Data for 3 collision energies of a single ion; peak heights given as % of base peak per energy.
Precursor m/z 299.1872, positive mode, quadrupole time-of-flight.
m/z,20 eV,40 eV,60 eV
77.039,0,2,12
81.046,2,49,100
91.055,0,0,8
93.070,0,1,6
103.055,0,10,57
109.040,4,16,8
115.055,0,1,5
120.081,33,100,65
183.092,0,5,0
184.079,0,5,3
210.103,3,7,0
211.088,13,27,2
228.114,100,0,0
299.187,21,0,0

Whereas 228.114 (C13H14N3O+) is the most intense fragment under gentle conditions, 81.046 (C4H5N2+) prevails under harsh ones.
adduct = [M+H]+
fragments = 228.114 C13H14N3O+; 211.088 C13H11N2O+; 120.081 C8H10N+; 109.040 C5H5N2O+; 103.055 C8H7+; 81.046 C4H5N2+; 77.039 C6H5+
formula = C17H22N4O
smiles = O=C(Cc1ccn[nH]1)NCC(c1ccccc1)N1CCCC1
